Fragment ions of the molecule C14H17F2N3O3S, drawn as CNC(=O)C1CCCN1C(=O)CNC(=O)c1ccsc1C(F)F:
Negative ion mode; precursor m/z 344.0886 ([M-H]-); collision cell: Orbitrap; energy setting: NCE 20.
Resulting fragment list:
114.0556  6 | 127.0872  8 C6H11N2O- | 132.9924  5 C5H3F2S- | 135.9857  5 C6H2NOS- | 138.0013  7 | 150.0013  23 | 153.0663  51 C7H9N2O2- | 165.0663  5 C8H9N2O2- | 167.0820  13 C8H11N2O2- | 169.0976  4 C8H13N2O2- | 170.0076  9 C7H5FNOS- | 190.0138  14 | 210.0878  4 | 215.9930  56 | 229.0434  15 | 247.0542  8 C12H11N2O2S- | 286.0651  15 C14H12N3O2S- | 287.0667  5 C12H13F2N2O2S- | 304.0758  44 C14H14N3O3S- | 344.0882  100 C14H16F2N3O3S-
